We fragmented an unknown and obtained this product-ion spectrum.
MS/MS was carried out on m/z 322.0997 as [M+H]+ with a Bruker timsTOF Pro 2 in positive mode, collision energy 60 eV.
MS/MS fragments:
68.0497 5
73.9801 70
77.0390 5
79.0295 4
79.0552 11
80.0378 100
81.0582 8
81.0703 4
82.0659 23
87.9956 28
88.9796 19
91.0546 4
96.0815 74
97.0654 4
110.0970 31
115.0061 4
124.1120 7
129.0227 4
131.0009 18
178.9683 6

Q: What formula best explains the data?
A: C12H20ClN3O3S
Q: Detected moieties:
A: alcohol, sulfonamide, piperidine, pyrazole, aryl chloride
Q: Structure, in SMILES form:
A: CCC1(CO)CCCN(S(=O)(=O)c2c(Cl)cnn2C)C1
